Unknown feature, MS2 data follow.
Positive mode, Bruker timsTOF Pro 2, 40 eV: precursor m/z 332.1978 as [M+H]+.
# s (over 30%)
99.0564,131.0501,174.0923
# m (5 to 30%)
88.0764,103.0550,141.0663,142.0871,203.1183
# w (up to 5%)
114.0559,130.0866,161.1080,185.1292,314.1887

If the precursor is [M+H]+, then M = 332.1978 - 1.0073 = 331.1905 Da.
Mass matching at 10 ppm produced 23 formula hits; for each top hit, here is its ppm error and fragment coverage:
C9H27FN7O3P +2.5 ppm, 68%
C18H25N3O3 +2.8 ppm, 100%
C12H26N7O2P +5.9 ppm, 38%
C23H25NO -9.3 ppm, 70%
Discriminating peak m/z 99.0564: C18H25N3O3 explains as C4H7N2O+; C23H25NO has no candidate.
Record: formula C18H25N3O3; mass accuracy +2.8 ppm; RDBE 8; chosen by fragment support.
Peak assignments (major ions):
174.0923 C11H12NO+, loss of C7H14N2O2
142.0871 C7H12NO2+, loss of C11H14N2O
131.0501 C9H7O+, loss of C9H19N3O2
103.0550 C8H7+, loss of C10H19N3O3
99.0564 C4H7N2O+, loss of C14H19NO2
Cleaved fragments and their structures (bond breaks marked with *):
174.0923 *CCNC(=O)CC(*)c1ccccc1
142.0871 *CCC(=O)N1CCOCC1
131.0501 *C(=O)CC(*)c1ccccc1
103.0550 *CC(*)c1ccccc1
Confirmed: O=C1CC(c2ccccc2)N(CCC(=O)N2CCOCC2)CCN1 (C18H25N3O3).
FYI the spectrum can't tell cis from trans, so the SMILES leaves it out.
